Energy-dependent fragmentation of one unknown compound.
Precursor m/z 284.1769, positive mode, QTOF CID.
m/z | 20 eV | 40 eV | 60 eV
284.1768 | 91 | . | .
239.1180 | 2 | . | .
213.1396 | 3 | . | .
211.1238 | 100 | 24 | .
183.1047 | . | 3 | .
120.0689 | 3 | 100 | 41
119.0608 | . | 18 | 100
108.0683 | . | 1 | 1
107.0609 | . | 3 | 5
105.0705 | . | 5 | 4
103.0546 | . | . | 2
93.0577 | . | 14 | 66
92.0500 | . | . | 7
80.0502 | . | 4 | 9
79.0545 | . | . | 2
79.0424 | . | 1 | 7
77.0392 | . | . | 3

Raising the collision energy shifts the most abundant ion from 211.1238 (C14H15N2+) to 119.0608 (C7H7N2+).
1. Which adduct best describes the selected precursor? [M+H]+
2. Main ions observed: 211.1238 C14H15N2+; 120.0689 C7H8N2+; 119.0608 C7H7N2+; 93.0577 C6H7N+
3. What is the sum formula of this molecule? C17H21N3O
4. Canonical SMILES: CCNC(=O)N(CCc1ccccc1)Cc1ccncc1
5. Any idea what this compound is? 3-ethyl-1-(2-phenylethyl)-1-[(pyridin-4-yl)methyl]urea
